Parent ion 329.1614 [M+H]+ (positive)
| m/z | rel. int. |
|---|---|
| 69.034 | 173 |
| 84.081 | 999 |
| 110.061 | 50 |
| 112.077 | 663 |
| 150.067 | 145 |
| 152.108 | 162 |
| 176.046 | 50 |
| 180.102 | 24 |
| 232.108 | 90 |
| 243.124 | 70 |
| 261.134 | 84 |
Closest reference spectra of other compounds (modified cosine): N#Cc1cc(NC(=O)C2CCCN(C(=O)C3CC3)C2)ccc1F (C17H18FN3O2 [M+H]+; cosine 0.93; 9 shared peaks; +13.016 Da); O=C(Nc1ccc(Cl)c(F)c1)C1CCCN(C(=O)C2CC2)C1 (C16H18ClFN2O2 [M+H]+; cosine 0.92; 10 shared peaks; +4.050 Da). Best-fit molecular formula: C17H20N4O3. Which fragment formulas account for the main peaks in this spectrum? 112.077 C6H10NO+; 84.081 C5H10N+; 69.034 C4H5O+. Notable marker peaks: 84.081 = tetrahydropyridinium (piperidine type). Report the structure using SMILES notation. Cc1noc2ncc(NC(=O)C3CCCN(C(=O)C4CC4)C3)cc12. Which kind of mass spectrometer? Bruker timsTOF Pro 2. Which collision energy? 40 eV. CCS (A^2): 177.8.
